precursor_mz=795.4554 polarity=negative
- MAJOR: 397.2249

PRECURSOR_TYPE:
[2M-H]-
Neutral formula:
C22H30N4O3
Instrument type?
Bruker timsTOF Pro 2
Collision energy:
20 eV
Collision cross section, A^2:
282.0
